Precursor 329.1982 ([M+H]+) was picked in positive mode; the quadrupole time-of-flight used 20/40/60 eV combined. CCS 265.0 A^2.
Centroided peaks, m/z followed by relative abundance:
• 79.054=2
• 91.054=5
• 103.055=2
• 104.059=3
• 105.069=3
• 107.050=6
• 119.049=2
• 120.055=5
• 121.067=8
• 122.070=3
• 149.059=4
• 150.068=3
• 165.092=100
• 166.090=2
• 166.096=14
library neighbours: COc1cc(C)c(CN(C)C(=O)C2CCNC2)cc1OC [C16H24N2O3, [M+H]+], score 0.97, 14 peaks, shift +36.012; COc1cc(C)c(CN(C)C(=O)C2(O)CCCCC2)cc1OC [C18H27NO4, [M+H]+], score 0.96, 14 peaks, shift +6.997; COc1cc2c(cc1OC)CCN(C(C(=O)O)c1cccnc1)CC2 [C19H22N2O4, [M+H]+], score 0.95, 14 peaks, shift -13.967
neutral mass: 328.1899
candidate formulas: C13H27F3N4S (+0.2 ppm), C18H24N4O2 (+3.0 ppm), C13H24F4N4O (+7.0 ppm), C15H25F5N2 (-8.7 ppm), C23H24N2 (-9.2 ppm); 28 CHNOPSFCl formulas within 10 ppm
formula: C18H24N4O2
fragments: 165.092 C10H13O2+; 121.067 C8H9O+; 120.055 C6H6N3+; 107.050 C7H7O+; 91.054 C7H7+
diagnostic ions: 121.067 = methoxybenzyl; 107.050 = hydroxybenzyl; 91.054 = benzyl/tropylium
name: 2-{4-[(4,5-dimethoxy-2-methylphenyl)methyl]piperazin-1-yl}pyrazine
smiles: COc1cc(C)c(CN2CCN(c3cnccn3)CC2)cc1OC
